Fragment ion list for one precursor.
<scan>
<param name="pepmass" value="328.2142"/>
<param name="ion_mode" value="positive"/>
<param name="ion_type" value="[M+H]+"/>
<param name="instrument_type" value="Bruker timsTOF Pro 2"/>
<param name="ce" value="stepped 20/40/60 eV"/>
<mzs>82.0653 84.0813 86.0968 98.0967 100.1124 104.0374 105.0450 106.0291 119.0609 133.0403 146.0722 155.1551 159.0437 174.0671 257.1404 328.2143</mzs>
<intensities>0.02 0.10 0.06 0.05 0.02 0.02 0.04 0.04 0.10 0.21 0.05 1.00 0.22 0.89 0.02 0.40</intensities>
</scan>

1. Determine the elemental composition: C18H25N5O
2. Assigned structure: CC1CN(C(=O)c2c[nH]cc2-c2cnn(C)c2)CCN(C2CC2)C1
3. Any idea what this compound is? 1-cyclopropyl-6-methyl-4-[4-(1-methyl-1H-pyrazol-4-yl)-1H-pyrrole-3-carbonyl]-1,4-diazepane
